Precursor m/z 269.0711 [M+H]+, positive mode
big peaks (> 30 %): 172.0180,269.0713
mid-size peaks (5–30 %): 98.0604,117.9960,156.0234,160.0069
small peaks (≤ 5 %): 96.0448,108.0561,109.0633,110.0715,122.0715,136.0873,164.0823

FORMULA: C10H12N4O3S
NAME: 3,5-dimethyl-N-(4-methylpyrimidin-2-yl)-1,2-oxazole-4-sulfonamide
SMILES: Cc1ccnc(NS(=O)(=O)c2c(C)noc2C)n1
INSTRUMENT: Bruker timsTOF Pro 2
COLLISION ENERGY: 20 eV
CCS: 156.4
